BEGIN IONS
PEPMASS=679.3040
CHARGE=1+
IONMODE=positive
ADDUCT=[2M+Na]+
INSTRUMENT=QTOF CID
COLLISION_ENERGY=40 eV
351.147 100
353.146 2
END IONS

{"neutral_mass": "328.1569", "formula": "C14H24N4O3S", "rdbe": "5"}
